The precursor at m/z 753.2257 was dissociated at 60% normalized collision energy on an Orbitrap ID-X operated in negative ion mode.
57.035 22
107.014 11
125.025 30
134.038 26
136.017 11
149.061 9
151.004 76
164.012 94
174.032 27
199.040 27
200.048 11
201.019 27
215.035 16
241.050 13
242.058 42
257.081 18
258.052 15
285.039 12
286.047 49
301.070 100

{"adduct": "[M-H]-", "formula": "C34H42O19", "smiles": "COc1cc(C2CC(=O)c3c(O)cc(OC4OC(COC(=O)CC(C)(O)CC(=O)O)C(O)C(O)C4OC4OC(C)C(O)C(O)C4O)cc3O2)ccc1O"}
